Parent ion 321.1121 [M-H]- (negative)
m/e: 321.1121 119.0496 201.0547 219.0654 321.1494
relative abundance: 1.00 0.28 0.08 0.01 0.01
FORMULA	C20H18O4
NP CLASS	Shikimates and Phenylpropanoids > Flavonoids
SMILES	CC1(C)C=Cc2c(ccc(C(=O)C=Cc3ccc(O)cc3)c2O)O1
NAME	Isobavachromene
INSTRUMENT	Orbitrap ID-X
COLLISION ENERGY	20% (normalized)
